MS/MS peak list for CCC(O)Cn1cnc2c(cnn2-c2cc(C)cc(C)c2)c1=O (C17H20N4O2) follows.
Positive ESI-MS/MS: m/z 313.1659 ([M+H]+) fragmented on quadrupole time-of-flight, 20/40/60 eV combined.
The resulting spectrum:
pic 313.167 intensité 1000
pic 241.109 intensité 502
pic 214.098 intensité 329
pic 186.103 intensité 328
pic 159.092 intensité 132
pic 171.083 intensité 104
pic 295.156 intensité 93
pic 197.073 intensité 88
Collision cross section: 180.4
